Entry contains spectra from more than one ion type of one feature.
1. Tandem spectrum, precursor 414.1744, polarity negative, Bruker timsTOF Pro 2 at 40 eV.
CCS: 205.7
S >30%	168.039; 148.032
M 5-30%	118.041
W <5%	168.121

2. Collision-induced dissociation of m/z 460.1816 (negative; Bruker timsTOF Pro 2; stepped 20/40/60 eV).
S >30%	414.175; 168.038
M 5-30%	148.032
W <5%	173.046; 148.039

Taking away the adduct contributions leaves 415.1817 from 414.1744 as [M-H]-; 415.1834 from 460.1816 as [M+HCOO]-.
Identify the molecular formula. C21H23F2N5O2. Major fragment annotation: from the [M+HCOO]- precursor, 414.175 C21H22F2N5O2-; 173.046 C8H5N4O-; 168.038 C7H4F2N3-. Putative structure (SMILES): COc1cccc(C(CNC(=O)c2ccc3nnc(C(F)F)n3c2)N2CCCC2)c1.
